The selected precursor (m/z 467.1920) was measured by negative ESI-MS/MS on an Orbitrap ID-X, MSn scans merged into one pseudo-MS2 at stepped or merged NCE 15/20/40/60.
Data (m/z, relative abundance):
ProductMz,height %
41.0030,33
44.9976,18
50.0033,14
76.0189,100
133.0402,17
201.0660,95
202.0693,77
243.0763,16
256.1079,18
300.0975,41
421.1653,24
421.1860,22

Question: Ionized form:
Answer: [M+HCOO]-
Question: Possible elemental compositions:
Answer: C20H32F2O5S (-0.1 ppm), C16H28F6N4S (-0.2 ppm), C12H28F2N6O8 (+0.3 ppm), C15H27F5N4O4 (-3.4 ppm), C23H26N4O4 (-3.8 ppm); 65 CHNOPSFCl formulas within 5 ppm
Question: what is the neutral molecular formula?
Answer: C23H26N4O4
Question: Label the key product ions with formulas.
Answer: 421.1860 C23H25N4O4-, 256.1079 C14H14N3O2-, 50.0033 C3N-, 41.0030 C2HO-
Question: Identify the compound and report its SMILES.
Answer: COc1ccc(-n2c(=O)n(C)c(=O)c3cc(C(=O)NC4CCCCCC4)cnc32)cc1
Question: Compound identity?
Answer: N-CYCLOHEPTYL-1-(4-METHOXYPHENYL)-3-METHYL-2,4-DIOXO-1H,2H,3H,4H-PYRIDO[2,3-D]PYRIMIDINE-6-CARBOXAMIDE
